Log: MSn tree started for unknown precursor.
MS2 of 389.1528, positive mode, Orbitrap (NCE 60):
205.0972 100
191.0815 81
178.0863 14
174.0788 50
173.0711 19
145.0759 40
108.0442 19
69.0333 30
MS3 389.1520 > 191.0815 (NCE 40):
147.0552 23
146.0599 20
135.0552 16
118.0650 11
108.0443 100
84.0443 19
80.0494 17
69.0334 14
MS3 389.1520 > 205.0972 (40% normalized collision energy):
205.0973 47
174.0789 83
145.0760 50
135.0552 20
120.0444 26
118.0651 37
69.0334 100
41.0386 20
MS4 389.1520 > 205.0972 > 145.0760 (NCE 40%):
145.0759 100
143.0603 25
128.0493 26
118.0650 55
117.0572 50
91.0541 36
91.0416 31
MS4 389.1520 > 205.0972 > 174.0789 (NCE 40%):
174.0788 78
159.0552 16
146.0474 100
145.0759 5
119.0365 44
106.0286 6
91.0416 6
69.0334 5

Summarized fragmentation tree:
C20H25N2O4S+ -(C10H14O2S)-> C10H11N2O2+
C20H25N2O4S+ -(C9H12O2S)-> C11H13N2O2+ -(C2H4O2)-> C9H9N2+
C20H25N2O4S+ -(C9H12O2S)-> C11H13N2O2+ -(CH3O)-> C10H10N2O+
adduct	[M+H]+
formula	C20H24N2O4S
smiles	COc1ccc(NS(=O)(=O)c2c(C)cc(C)cc2C)cc1N1CCCC1=O
